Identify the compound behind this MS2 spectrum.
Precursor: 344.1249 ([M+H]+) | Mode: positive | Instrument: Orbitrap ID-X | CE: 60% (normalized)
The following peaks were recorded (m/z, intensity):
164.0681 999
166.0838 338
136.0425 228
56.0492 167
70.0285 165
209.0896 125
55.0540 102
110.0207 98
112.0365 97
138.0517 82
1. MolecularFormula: C12H20F3N3O3S
2. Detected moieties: sulfone, tertiary amine, urea, pyrrolidine, trifluoromethyl
3. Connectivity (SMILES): O=C(NCC1CCN(CC(F)(F)F)C1)N1CCS(=O)(=O)CC1
